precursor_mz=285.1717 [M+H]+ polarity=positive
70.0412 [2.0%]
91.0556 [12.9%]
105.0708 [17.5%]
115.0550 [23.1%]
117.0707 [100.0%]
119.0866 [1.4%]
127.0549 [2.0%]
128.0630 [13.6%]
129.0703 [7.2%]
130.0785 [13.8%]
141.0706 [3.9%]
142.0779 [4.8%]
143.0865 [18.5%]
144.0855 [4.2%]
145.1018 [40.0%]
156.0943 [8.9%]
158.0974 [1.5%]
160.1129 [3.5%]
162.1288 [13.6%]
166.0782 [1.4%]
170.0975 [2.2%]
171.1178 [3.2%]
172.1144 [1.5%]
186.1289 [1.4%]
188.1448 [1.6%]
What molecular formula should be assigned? C16H20N4O
Interpreted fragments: 145.1018 C11H13+; 117.0707 C9H9+; 115.0550 C9H7+
Which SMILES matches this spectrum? Cc1ccccc1C1(CNC(=O)C(C)n2cncn2)CC1
MS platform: Bruker timsTOF Pro 2
Energy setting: 40 eV
Collision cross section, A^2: 167.6
